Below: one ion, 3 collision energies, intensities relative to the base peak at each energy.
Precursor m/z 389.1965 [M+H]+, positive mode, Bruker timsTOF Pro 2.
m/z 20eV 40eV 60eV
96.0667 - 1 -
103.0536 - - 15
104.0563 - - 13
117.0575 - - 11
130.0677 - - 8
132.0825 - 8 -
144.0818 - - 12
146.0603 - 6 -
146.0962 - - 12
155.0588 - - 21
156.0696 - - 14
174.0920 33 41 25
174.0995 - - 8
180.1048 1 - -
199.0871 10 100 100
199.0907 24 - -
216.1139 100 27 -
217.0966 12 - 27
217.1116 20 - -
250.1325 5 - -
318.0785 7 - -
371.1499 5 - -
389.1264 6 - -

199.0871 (C12H11N2O+) becomes the base peak at high energy, while 216.1139 (C12H14N3O+) holds that role at low energy.
Question: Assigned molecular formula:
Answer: C23H24N4O2
Question: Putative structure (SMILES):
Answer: Cc1ccc(-n2nc(C(=O)NC(C)c3ccc4c(c3)CCC(=O)N4)cc2C)cc1
Question: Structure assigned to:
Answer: 5-methyl-1-(4-methylphenyl)-N-[1-(2-oxo-1,2,3,4-tetrahydroquinolin-6-yl)ethyl]-1H-pyrazole-3-carboxamide
